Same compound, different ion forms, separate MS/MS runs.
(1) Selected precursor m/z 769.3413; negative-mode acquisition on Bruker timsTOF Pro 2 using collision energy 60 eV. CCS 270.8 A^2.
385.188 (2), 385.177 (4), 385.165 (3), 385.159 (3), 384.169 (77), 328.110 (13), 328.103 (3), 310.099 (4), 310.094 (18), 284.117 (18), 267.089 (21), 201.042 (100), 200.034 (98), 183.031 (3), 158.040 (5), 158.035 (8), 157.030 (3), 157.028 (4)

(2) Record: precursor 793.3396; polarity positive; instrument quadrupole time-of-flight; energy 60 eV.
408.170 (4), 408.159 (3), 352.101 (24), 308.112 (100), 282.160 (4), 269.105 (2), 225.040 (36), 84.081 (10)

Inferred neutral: 385.1743 from 769.3413 as [2M-H]-, 385.1752 from 793.3396 as [2M+Na]+
formula: C19H23N5O4
fragments: from the [2M-H]- precursor, 284.117 C14H14N5O2-, 267.089 C14H11N4O2-, 201.042 C9H5N4O2-, 158.035 C8H4N3O-
name: tert-butyl N-{1-[5-(2-oxo-2,3-dihydro-1H-1,3-benzodiazol-4-yl)-1,2,4-oxadiazol-3-yl]cyclopentyl}carbamate
smiles: CC(C)(C)OC(=O)NC1(c2noc(-c3cccc4[nH]c(=O)[nH]c34)n2)CCCC1
